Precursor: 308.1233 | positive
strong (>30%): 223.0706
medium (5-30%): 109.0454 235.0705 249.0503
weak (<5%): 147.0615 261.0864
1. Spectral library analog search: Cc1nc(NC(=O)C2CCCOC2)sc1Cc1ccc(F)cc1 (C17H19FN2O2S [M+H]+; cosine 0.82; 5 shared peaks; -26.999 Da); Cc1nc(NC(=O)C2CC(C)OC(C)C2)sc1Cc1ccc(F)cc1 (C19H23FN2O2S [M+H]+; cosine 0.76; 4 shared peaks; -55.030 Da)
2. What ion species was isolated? [M+H]+
3. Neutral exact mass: 307.1155
4. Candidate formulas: C15H18FN3OS (+1.8 ppm), C13H23FNO2PS (-3.6 ppm), C11H18FN3O6 (-6.3 ppm), C15H13N7O (-7.0 ppm); 36 CHNOPSFCl formulas within 10 ppm
5. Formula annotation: C15H18FN3OS
6. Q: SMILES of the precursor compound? Cc1nc(NC(=O)C(C)CN)sc1Cc1ccc(F)cc1
7. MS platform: Bruker timsTOF Pro 2
8. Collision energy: 40 eV
9. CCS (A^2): 173.9
